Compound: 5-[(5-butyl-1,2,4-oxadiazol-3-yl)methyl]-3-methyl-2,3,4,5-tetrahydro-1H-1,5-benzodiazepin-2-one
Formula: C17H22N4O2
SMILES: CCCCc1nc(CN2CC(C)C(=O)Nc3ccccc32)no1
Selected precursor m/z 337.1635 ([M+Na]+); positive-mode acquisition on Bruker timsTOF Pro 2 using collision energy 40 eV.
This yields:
above 30% of base peak: 133.0766
5-30%: 119.0603; 189.1023; 132.0679
below 5%: 118.0528
Ion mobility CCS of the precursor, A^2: 187.0
